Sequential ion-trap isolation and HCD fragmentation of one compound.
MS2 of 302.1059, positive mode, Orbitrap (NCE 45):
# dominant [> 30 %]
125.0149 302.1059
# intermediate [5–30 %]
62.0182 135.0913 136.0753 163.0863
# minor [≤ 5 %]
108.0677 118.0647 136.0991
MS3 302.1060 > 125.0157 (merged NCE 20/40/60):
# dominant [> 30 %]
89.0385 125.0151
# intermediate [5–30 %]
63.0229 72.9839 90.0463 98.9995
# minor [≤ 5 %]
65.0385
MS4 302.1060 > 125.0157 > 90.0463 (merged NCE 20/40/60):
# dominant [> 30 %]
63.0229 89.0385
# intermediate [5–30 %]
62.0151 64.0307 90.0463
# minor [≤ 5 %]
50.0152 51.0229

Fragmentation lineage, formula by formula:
C16H17ClN3O+ -(C9H11N3O)-> C7H6Cl+ -(Cl)-> C7H6+
- Adduct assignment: [M+H]+
- Formula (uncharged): C16H16ClN3O
- Can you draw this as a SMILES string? O=C(NCc1ccccc1Cl)c1cc2c(nn1)CCCC2
